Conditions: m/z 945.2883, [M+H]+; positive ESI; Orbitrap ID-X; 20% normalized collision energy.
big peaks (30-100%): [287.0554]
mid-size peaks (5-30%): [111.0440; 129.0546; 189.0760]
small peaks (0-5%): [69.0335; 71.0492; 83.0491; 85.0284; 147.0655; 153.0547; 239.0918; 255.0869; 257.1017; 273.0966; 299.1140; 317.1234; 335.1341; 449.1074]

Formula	C41H52O25
Smiles	CC(=O)OC1C(C)OC(OC2C(Oc3c(-c4ccc(O)cc4)oc4cc(OC5OC(CO)C(O)C(O)C5O)cc(O)c4c3=O)OC(COC3OC(C)C(O)C(O)C3O)C(O)C2O)C(O)C1O
